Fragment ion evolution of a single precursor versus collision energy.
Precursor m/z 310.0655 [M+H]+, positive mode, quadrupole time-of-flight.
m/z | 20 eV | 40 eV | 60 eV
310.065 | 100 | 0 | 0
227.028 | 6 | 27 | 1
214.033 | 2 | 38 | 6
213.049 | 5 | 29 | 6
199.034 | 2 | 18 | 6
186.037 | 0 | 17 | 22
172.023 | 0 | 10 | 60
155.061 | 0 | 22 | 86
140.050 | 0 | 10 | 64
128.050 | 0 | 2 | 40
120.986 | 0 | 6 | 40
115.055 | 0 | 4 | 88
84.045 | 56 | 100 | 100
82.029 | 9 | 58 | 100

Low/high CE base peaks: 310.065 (C16H12N3O2S+) / 84.045 (C4H6NO+).
{"formula": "C16H11N3O2S", "name": "N-(3-cyano-5-phenylthiophen-2-yl)-3-methyl-1,2-oxazole-5-carboxamide", "smiles": "Cc1cc(C(=O)Nc2sc(-c3ccccc3)cc2C#N)on1"}
